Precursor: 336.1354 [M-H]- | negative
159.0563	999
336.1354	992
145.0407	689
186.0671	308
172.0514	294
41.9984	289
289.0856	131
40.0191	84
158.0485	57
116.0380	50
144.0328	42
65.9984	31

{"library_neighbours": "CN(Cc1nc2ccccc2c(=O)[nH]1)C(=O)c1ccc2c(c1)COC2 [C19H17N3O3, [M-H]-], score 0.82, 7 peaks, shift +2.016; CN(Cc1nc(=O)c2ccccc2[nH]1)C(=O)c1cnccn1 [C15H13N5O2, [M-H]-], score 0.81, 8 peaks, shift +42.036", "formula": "C19H19N3O3", "diagnostic_ions": "41.9984 = cyanate", "smiles": "COCc1cccc(C(=O)N(C)Cc2nc(=O)c3ccccc3[nH]2)c1", "instrument": "Orbitrap ID-X, MSn scans merged into one pseudo-MS2", "collision_energy": "stepped or merged NCE 20/40/45/60"}
